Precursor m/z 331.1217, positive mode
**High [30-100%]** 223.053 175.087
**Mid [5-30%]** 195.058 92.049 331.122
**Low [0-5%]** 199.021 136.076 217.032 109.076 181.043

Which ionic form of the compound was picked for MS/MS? [M+H]+
Provide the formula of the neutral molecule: C16H18N4O2S
Predicted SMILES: CCc1cc(=O)n2c(n1)SCC2CC(=O)NCc1ccncc1
Instrument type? Orbitrap ID-X
CE: NCE 30
